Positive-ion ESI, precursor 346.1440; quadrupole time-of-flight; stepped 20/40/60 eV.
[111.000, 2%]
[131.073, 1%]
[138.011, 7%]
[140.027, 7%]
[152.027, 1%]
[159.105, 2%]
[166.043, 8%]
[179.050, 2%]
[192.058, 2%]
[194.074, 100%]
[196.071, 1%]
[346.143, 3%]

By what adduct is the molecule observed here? [M+H]+. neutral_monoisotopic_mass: 345.1356. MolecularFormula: C17H20ClN5O. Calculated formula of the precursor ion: C17H21ClN5O+. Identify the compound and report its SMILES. CN(C(=O)c1nccnc1N)C1CCN(c2ccc(Cl)cc2)CC1.
